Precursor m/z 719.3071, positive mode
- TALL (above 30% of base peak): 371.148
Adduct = [2M+Na]+
Formula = C20H20N4O2
Instrument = Bruker timsTOF Pro 2
Collision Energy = 40 eV
Ccs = 254.8
